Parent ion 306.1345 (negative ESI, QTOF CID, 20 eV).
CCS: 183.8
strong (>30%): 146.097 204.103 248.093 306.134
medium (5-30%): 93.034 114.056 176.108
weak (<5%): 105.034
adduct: [M-H]-
formula: C16H21NO5
smiles: C(=O)(C(Oc1ccccc1)C(C)(C)O)N1CC(C)(C(=O)O)C1
